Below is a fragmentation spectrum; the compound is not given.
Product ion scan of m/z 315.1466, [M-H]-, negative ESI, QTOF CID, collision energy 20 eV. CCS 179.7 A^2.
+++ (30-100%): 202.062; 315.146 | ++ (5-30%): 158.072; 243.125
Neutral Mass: 316.1535
Formula: C16H20N4O3
Groups: ester, amide, benzene ring
Smiles: Cc1nc(-c2cccc(C(=O)OC(C)C(=O)NC(C)C)c2)n[nH]1
